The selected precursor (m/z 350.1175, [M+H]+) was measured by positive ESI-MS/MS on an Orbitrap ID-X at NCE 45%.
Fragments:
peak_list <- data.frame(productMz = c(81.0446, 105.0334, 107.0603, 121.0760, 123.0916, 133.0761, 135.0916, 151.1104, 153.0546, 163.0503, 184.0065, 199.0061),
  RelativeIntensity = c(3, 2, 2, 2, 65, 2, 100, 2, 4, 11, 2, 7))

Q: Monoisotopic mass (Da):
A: 349.1096
Q: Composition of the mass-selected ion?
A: C16H20N3O4S+
Q: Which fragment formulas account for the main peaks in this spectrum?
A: 199.0061 C8H7O4S+, 135.0916 C8H11N2+, 123.0916 C7H11N2+
Q: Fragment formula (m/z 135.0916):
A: C8H11N2+
Q: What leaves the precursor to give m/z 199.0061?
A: C8H13N3
Q: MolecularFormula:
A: C16H19N3O4S
Q: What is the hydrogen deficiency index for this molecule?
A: 9
Q: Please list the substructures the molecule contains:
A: ester, methoxy, sulfonamide, benzene ring, pyrazole
Q: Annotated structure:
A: COC(=O)c1ccc(S(=O)(=O)NCc2cnn3c2CCCC3)cc1
